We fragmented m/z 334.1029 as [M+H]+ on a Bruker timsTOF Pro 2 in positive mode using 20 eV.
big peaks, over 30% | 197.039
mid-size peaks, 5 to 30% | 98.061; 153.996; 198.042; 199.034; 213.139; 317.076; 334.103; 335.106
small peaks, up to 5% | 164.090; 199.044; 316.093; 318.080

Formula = C16H16FN3O2S
Smiles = NC(=O)c1ccc(C(=O)N2CCNCC2c2cccc(F)c2)s1
